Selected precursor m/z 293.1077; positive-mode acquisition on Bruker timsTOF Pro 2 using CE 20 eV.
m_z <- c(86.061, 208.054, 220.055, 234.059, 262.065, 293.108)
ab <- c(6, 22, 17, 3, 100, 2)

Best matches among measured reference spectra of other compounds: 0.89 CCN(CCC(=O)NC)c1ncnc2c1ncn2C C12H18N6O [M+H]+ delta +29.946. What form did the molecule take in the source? [M+H]+. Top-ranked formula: C13H16N4O2S. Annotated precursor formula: C13H17N4O2S+. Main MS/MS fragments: 262.065 C12H12N3O2S+; 220.055 C10H10N3OS+; 208.054 C9H10N3OS+; 86.061 C4H8NO+. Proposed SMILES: CNC(=O)CCN(C)c1nnc(-c2ccc(O)cc2)s1.
